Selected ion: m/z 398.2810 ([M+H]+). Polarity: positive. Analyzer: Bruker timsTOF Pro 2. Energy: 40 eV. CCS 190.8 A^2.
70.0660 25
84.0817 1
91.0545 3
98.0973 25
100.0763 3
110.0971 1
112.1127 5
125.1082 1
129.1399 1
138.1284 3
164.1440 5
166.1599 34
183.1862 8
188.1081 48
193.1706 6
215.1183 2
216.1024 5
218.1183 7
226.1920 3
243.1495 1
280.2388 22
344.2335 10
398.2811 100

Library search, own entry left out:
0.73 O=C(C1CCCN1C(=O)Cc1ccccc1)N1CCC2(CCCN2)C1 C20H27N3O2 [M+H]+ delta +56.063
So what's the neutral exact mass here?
397.2729
What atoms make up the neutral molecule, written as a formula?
C24H35N3O2
Annotated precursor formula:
C24H36N3O2+
Assign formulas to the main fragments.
280.2388 C16H30N3O+, 188.1081 C12H14NO+, 166.1599 C11H20N+, 98.0973 C6H12N+, 70.0660 C4H8N+
Diagnostic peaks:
70.0660 = pyrrolinium (proline/pyrrolidine immonium)
Any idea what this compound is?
N-[1-(1-cyclobutylpiperidin-3-yl)ethyl]-1-(2-phenylacetyl)pyrrolidine-2-carboxamide
Annotation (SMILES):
CC(NC(=O)C1CCCN1C(=O)Cc1ccccc1)C1CCCN(C2CCC2)C1
